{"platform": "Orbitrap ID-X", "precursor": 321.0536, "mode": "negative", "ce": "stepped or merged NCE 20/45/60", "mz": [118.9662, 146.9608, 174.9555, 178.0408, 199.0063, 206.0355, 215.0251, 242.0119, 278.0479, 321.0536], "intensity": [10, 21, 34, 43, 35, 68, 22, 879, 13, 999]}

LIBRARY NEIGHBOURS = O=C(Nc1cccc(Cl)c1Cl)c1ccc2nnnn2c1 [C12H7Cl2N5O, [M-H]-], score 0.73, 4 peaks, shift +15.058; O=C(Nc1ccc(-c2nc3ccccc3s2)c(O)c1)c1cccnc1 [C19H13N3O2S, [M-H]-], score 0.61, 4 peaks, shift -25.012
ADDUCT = [M-H]-
CANDIDATE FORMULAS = C12H11ClF4N4 (+0.1 ppm), C16H15ClO5 (+0.2 ppm), C10H10N8O3S (+3.8 ppm), C17H11ClN4O (-3.9 ppm); 47 CHNOPSFCl formulas within 5 ppm
FORMULA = C17H11ClN4O
CLASS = Organoheterocyclic compounds > Indoles and derivatives > Pyridoindoles
SMILES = O=C(Nc1cc(Cl)cc2c1[nH]c1cnccc12)c1cccnc1
